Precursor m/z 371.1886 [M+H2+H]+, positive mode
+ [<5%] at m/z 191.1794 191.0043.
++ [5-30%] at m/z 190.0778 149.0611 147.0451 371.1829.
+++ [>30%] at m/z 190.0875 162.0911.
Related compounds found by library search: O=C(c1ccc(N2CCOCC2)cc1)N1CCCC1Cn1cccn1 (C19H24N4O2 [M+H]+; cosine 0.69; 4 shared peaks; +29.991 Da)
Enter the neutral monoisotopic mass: 368.1649
Composition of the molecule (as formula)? C20H21FN4O2
Formula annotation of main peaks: 190.0875 C11H12NO2+, 190.0778 C10H9FN3+, 162.0911 C10H12NO+, 147.0451 C9H7O2+
Which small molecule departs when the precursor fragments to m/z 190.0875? C9H12FN3
Title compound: 4-[4-(5-fluoropyridin-3-yl)piperazine-1-carbonyl]-2-methyl-1,2,3,4-tetrahydroisoquinolin-1-one
Annotated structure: CN1CC(C(=O)N2CCN(c3cncc(F)c3)CC2)c2ccccc2C1=O
Instrument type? Bruker timsTOF Pro 2
CE: 40 eV
CCS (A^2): 191.7
